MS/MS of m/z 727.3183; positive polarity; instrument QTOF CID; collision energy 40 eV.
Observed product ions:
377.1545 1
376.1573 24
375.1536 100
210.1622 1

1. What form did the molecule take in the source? [2M+Na]+
2. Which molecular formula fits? C18H20N6O2
3. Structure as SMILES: Cn1nc(C(=O)N2CCCC2CCc2ccccn2)c2nc[nH]c(=O)c21
